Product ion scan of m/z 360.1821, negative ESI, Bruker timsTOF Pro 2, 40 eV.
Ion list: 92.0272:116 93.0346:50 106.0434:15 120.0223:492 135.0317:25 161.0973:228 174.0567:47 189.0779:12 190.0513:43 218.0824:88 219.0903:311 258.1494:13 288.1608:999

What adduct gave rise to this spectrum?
[M-H]-
Q: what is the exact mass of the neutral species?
361.1889
Which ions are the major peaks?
288.1608 C17H22NO3-, 219.0903 C12H13NO3-, 120.0223 C7H4O2-
From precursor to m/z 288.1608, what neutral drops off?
C3H4O2
What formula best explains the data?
C20H27NO5
Which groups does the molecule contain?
carboxylic acid; amide; benzene ring
Canonical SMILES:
O(c1ccc(C(=O)N(CCC(=O)O)C2CCOCC2)cc1)C1CCCC1
